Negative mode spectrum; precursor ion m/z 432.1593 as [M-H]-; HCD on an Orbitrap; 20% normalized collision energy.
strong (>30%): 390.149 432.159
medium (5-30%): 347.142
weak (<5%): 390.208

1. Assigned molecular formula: C21H27N3O5S
2. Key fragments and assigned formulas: 390.149 C19H24N3O4S-, 347.142 C18H23N2O3S-
3. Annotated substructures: amide; methoxy; sulfonamide; benzene ring
4. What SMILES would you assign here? COc1ccc(-c2c(C)noc2NC(C)=O)cc1S(=O)(=O)NCCC1=CCCCC1
5. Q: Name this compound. N-[4-(3-{[2-(CYCLOHEX-1-EN-1-YL)ETHYL]SULFAMOYL}-4-METHOXYPHENYL)-3-METHYL-1,2-OXAZOL-5-YL]ACETAMIDE
